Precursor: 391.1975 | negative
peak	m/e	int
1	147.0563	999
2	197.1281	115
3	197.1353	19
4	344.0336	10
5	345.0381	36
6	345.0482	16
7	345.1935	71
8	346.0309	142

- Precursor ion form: [M+HCOO]-
- What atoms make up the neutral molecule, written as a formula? C18H26N4O3
- Fragment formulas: 345.1935 C18H25N4O3-; 197.1281 C10H17N2O2-; 147.0563 C8H7N2O-
- Which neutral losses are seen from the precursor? CH2O2 (formic acid from the adduct) to 345.1935
- Notes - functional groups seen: amide; benzene ring; imidazole
- Suggested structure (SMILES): CNC(=O)C(CC(C)C)NC(=O)CCn1c(=O)n(C)c2ccccc21
- Which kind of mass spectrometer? Bruker timsTOF Pro 2
- Collision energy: 20 eV
- CCS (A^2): 193.2
